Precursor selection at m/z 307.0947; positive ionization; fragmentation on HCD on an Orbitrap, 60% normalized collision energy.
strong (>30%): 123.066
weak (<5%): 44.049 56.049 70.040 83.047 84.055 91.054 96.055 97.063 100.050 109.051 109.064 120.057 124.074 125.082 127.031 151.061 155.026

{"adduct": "[M+H]+", "neutral_mass": "306.0884", "precursor_ion": "C14H16ClN4O2+", "fragments": "123.066 C5H7N4+, 96.055 C4H6N3+, 83.047 C3H5N3+", "formula": "C14H15ClN4O2", "rdbe": "9", "groups": "amide, benzene ring, aryl chloride", "name": "2-(3-CHLOROPHENOXY)-1-{5H,6H,7H,8H-[1,2,4]TRIAZOLO[4,3-A]PYRAZIN-7-YL}PROPAN-1-ONE", "smiles": "CC(Oc1cccc(Cl)c1)C(=O)N1CCn2cnnc2C1"}
